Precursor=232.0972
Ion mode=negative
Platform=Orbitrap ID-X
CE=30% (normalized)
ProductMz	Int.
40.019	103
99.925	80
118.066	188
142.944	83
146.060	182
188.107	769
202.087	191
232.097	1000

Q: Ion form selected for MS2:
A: [M-H]-
Q: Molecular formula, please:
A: C13H15NO3
Q: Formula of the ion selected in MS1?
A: C13H14NO3-
Q: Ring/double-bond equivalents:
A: 7
Q: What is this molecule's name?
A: 5-oxo-1-(1-phenylethyl)pyrrolidine-3-carboxylic acid
Q: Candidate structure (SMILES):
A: C(=O)(O)C1CC(=O)N(C(C)c2ccccc2)C1
